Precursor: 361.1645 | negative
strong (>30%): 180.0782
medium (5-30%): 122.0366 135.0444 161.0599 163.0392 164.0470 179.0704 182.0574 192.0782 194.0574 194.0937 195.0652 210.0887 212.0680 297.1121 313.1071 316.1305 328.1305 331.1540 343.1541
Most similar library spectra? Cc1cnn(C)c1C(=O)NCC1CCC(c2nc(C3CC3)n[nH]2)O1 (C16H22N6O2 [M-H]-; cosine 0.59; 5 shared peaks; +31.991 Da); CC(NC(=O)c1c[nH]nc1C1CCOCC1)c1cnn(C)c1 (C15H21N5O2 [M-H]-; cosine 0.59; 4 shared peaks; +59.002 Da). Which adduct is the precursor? [M-H]-. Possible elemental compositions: C12H29F2N4O2PS (+0.2 ppm), C9H28ClN8O3P (+2.0 ppm), C20H26O6 (-3.2 ppm), C14H30ClF2N2O2P (+4.5 ppm); 33 CHNOPSFCl formulas within 5 ppm. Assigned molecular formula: C20H26O6. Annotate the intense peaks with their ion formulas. 331.1540 C19H23O5-; 328.1305 C19H20O5-; 313.1071 C18H17O5-; 194.0937 C11H14O3-; 192.0782 C11H12O3-; 180.0782 C10H12O3-; 163.0392 C9H7O3-; 122.0366 C7H6O2-. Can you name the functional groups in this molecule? phenol, alcohol, methoxy, benzene ring. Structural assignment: COc1cc(CC(CO)c2cc(CCCO)cc(OC)c2O)ccc1O. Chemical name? Tetrahydrodehydrodiconiferyl alcohol. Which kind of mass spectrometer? Orbitrap ID-X. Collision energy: 45% (normalized).
